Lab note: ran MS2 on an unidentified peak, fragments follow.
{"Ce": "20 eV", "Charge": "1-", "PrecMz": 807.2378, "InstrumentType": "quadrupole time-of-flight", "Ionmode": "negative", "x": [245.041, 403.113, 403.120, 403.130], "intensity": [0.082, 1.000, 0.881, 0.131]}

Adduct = [2M-H]-
Formula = C20H24N2O3S2
Smiles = O=C(Cc1ccc2c(c1)CCC2)N1CCC(NS(=O)(=O)c2cccs2)CC1
Name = N-{1-[2-(2,3-dihydro-1H-inden-5-yl)acetyl]piperidin-4-yl}thiophene-2-sulfonamide
